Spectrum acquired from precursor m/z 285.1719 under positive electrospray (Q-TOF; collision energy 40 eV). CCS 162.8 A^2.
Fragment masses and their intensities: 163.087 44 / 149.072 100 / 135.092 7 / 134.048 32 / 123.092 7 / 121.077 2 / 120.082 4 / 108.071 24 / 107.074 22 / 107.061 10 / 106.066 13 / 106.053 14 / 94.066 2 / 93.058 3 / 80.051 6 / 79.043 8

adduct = [M+H]+
neutral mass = 284.1637
precursor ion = C16H21N4O+
fragments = 163.087 C9H11N2O+, 149.072 C8H9N2O+, 134.048 C7H6N2O+, 107.074 C7H9N+, 106.053 C6H6N2+
formula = C16H20N4O
rdbe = 9
groups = urea; pyridine
smiles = CCC(NC(=O)NCc1ccc(C)nc1)c1ccncc1
